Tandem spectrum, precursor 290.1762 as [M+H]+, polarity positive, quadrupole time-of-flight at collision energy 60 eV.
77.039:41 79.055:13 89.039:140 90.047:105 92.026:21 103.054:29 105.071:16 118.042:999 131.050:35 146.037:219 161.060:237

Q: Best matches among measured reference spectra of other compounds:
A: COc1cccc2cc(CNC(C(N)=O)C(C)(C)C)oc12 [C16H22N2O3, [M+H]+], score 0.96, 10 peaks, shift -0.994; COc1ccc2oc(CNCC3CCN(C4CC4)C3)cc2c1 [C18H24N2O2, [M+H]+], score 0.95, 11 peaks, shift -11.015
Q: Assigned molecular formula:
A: C17H23NO3
Q: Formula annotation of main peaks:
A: 161.060 C10H9O2+, 146.037 C9H6O2+, 118.042 C8H6O+
Q: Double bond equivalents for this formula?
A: 7
Q: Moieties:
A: methoxy; tertiary amine; benzene ring; piperidine; furan
Q: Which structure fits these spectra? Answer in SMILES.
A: CCOC1CCN(Cc2cc3cc(OC)ccc3o2)CC1
Q: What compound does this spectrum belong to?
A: 4-ethoxy-1-[(5-methoxy-1-benzofuran-2-yl)methyl]piperidine
